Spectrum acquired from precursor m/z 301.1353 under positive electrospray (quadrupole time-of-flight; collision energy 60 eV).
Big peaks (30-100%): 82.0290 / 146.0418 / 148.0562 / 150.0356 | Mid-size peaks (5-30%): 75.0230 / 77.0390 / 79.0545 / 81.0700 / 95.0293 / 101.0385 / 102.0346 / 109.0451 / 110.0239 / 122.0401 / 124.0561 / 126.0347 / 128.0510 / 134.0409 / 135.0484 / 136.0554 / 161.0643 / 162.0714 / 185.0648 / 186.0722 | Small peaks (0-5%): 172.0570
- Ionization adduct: [M+H]+
- State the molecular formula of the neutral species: C17H17FN2O2
- Canonical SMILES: Cc1cc(C(=O)N2CC3(CCCC3)c3c(F)cccc32)on1
